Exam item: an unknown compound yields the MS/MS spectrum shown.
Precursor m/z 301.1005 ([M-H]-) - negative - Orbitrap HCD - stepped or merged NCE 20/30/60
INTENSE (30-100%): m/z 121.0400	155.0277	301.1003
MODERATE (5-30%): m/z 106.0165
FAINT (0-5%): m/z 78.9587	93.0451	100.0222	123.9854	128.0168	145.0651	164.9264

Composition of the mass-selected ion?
C16H17N2O2S-
Which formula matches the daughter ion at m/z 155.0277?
C6H7N2OS-
Single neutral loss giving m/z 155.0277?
C10H10O
Best-fit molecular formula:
C16H18N2O2S
Which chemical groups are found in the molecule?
amide; benzene ring; thiophene
Structure, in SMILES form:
CNC(=O)c1ccsc1NC(=O)Cc1ccc(C)cc1C
